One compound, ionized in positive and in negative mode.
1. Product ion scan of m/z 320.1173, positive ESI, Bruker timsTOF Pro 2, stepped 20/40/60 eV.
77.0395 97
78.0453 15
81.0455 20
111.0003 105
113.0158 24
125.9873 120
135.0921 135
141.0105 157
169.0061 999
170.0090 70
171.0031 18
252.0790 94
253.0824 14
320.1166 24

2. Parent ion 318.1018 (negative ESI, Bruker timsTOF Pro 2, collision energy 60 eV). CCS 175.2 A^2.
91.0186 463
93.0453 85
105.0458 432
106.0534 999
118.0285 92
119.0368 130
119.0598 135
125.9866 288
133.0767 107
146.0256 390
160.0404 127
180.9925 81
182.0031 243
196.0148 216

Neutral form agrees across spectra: 319.1100 from 320.1173 as [M+H]+, 319.1091 from 318.1018 as [M-H]-.
Proposed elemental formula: C16H18ClN3O2
Formula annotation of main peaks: from the [M-H]- precursor, 182.0031 C8H5ClNO2-, 146.0256 C8H4NO2-, 106.0534 C6H6N2-, 105.0458 C6H5N2-, 91.0186 C6H3O-
Candidate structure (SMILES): COc1cc(C(=O)N2CCCCC2c2cn[nH]c2)ccc1Cl
Proposed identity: 1-(4-chloro-3-methoxybenzoyl)-2-(1H-pyrazol-4-yl)piperidine
